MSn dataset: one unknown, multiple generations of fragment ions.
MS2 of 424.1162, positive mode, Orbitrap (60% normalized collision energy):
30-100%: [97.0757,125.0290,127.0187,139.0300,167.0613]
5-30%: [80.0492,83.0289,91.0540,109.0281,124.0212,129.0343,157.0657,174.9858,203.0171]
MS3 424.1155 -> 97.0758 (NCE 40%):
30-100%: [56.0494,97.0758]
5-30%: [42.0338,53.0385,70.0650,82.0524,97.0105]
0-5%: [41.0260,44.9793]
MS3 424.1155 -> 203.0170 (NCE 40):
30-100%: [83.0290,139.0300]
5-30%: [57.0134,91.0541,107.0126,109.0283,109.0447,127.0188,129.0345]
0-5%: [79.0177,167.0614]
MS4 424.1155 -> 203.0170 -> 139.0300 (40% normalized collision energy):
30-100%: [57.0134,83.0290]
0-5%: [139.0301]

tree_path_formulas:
C19H23FN3O3S2+ -(C14H14FNO3S2)-> C5H9N2+
C19H23FN3O3S2+ -(C11H15N3S)-> C8H8FO3S+
Q: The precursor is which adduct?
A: [M+H]+
Q: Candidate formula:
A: C19H22FN3O3S2
Q: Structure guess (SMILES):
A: CCOc1ccc(S(=O)(=O)NCC(c2ccsc2)n2nc(C)cc2C)cc1F
